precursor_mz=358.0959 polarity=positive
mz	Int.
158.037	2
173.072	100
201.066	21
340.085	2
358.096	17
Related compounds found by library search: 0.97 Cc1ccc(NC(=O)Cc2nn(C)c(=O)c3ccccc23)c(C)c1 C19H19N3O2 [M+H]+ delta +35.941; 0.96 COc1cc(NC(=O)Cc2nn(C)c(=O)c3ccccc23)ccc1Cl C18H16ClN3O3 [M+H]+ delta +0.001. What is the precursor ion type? [M+H]+. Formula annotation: C18H16ClN3O3. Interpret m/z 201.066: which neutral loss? C7H8ClNO. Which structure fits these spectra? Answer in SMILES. COc1ccc(NC(=O)Cc2nn(C)c(=O)c3ccccc23)cc1Cl. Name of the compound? N-(3-chloro-4-methoxyphenyl)-2-(3-methyl-4-oxo-3,4-dihydrophthalazin-1-yl)acetamide. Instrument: Bruker timsTOF Pro 2. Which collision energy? 20 eV. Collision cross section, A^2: 184.7.
